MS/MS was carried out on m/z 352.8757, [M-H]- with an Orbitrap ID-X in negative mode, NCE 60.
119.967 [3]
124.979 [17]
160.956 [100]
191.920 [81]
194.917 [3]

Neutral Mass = 353.8843
Formula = C12H6Cl4O2S
Fragments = 191.920 C6H2Cl2OS-, 160.956 C6H3Cl2O-, 124.979 C6H2ClO-
Rdbe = 8
Class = Thioethers / Aryl thioethers
Groups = phenol, benzene ring, aryl chloride
Name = bithionol
Smiles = Oc1c(Cl)cc(Cl)cc1Sc1cc(Cl)cc(Cl)c1O
